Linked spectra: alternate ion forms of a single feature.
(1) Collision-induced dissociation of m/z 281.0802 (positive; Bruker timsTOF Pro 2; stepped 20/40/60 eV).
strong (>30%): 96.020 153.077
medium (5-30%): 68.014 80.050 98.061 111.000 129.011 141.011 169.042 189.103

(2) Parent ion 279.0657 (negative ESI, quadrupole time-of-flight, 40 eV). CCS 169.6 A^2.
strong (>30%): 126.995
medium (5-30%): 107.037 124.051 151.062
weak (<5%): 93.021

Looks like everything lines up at 280.0729 from 281.0802 as [M+H]+; 280.0730 from 279.0657 as [M-H]- neutral.
- What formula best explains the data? C12H13ClN4O2
- Interpreted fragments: from the [M+H]+ precursor, 169.042 C9H10ClO+, 153.077 C6H9N4O+, 141.011 C7H6ClO+, 111.000 C6H4Cl+, 96.020 C3H2N3O+
- Candidate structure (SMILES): CC(CNC(=O)c1c[nH]nn1)Oc1ccc(Cl)cc1
